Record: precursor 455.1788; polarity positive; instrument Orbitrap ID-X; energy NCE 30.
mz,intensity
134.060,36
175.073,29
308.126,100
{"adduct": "[M+H]+", "neutral_mass": "454.1713", "formula": "C20H22N8O5", "fragments": "308.126 C15H14N7O+, 175.073 C7H7N6+, 134.060 C8H8NO+", "rdbe": "14", "groups": "carboxylic acid, amide, aniline nitrogen, benzene ring, pyrimidine", "smiles": "CN(Cc1cnc2nc(N)nc(N)c2n1)c1ccc(C(=O)NC(CCC(=O)O)C(=O)O)cc1", "name": "methotrexate"}
